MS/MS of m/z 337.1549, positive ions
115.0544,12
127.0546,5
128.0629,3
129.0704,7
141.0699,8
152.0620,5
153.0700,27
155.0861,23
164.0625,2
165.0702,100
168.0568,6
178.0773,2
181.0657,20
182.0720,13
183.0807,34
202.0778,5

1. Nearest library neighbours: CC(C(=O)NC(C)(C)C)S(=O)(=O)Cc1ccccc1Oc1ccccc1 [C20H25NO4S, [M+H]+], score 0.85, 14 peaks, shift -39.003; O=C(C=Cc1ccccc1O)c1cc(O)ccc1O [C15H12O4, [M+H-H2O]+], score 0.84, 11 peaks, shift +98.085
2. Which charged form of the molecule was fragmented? [M+H]+
3. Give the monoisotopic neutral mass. 336.1474
4. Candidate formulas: C20H20N2O3 (+0.7 ppm), C13H20N8OS (-1.4 ppm), C15H23F3N2OS (-2.1 ppm), C20H23ClF2 (+5.9 ppm), C15H26FO5P (-7.6 ppm); 53 CHNOPSFCl formulas within 10 ppm
5. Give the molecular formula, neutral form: C20H20N2O3
6. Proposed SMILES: CCOc1ccc(C(NC(=O)c2ocnc2C)c2ccccc2)cc1
7. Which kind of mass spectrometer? Bruker timsTOF Pro 2
8. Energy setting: 60 eV
9. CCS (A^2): 198.4
